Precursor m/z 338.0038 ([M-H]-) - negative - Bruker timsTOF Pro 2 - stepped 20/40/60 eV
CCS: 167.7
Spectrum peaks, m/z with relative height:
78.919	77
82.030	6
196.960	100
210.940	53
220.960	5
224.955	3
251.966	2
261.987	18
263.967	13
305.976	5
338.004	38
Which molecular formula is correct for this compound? C14H14BrNO4
Can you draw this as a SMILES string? COC(=O)C1(NC(=O)C2COc3ccc(Br)cc32)CC1
